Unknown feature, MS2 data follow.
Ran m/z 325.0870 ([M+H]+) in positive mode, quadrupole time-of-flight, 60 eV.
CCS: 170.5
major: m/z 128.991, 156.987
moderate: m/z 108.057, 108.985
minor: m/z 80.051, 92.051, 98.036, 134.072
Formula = C14H14ClFN4O2
Smiles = O=C(NCC1CCC(c2ncn[nH]2)O1)c1c(F)cccc1Cl
